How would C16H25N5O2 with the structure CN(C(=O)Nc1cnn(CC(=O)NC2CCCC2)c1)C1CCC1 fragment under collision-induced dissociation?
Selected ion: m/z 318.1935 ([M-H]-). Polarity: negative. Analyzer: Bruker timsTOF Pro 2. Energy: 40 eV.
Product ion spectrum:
dominant, above 30% of base peak	108.0210 [C4H2N3O-],107.0129,233.1039 [C11H13N4O2-],122.0366 [C5H4N3O-],148.0873 [C8H10N3-]
intermediate, 5-30%	95.0252 [C4H3N2O-],207.1256 [C10H15N4O-],121.0667,192.1004,134.0717 [C7H8N3-],94.0407 [C4H4N3-],120.0201 [C5H2N3O-],233.1123,180.1107,93.0449 [C5H5N2-]
minor, below 5%	137.0464 [C5H5N4O-],149.0966,93.0086 [C4HN2O-]
Ion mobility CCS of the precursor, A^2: 182.2
